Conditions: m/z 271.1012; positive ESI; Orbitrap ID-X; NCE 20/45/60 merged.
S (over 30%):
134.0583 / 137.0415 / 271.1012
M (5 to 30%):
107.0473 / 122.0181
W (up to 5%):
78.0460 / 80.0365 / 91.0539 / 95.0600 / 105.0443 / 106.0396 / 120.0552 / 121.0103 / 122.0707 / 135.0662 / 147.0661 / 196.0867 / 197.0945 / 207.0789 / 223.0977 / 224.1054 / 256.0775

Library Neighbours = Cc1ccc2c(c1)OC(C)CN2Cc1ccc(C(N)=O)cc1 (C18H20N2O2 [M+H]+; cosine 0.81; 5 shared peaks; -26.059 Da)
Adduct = [M+H]+
Candidate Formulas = C14H14N4S (0.0 ppm), C10H19FO5S (+0.7 ppm), C13H16ClFN2O (+1.5 ppm); 13 CHNOPSFCl formulas within 5 ppm
Formula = C14H14N4S
Precursor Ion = C14H15N4S+
Fragments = 224.1054 C13H12N4+; 223.0977 C13H11N4+; 147.0661 C7H7N4+; 137.0415 C8H9S+; 134.0583 C6H6N4+; 122.0181 C7H6S+
Smiles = CSc1ccc(CNc2cnc3[nH]ncc3c2)cc1
